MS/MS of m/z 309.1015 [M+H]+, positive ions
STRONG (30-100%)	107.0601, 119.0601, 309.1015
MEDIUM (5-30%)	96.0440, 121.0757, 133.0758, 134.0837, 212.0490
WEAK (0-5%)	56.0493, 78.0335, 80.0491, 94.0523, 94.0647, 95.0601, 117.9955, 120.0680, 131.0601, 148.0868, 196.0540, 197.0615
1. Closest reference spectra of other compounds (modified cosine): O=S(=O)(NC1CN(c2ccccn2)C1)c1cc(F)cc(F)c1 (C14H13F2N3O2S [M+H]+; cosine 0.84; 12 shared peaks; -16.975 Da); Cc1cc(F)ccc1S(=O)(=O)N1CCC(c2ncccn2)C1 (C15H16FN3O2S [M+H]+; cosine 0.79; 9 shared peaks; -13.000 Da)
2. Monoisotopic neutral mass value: 308.0943
3. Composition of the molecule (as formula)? C13H16N4O3S
4. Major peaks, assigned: 212.0490 C8H10N3O2S+, 121.0757 C7H9N2+, 119.0601 C7H7N2+, 107.0601 C6H7N2+, 96.0440 C5H6NO+
5. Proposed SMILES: Cc1noc(C)c1S(=O)(=O)NC1CN(c2ccccn2)C1
6. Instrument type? Orbitrap ID-X
7. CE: merged NCE 20/45/60
